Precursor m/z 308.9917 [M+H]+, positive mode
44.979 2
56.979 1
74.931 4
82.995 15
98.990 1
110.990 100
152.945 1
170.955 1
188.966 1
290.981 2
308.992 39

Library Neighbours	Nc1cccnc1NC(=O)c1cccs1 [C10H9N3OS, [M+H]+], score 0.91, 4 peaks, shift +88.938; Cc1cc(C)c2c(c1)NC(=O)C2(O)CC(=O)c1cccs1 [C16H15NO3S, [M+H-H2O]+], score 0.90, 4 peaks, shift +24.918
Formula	C13H9ClN2OS2
Precursor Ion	C13H10ClN2OS2+
Fragments	110.990 C5H3OS+, 82.995 C4H3S+
Groups	amide, benzene ring, thiophene, thiazole, aryl chloride
Smiles	Cc1cc(Cl)cc2sc(NC(=O)c3cccs3)nc12
Instrument	Orbitrap ID-X, MSn scans merged into one pseudo-MS2
Collision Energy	NCE 20/30/40/60 merged
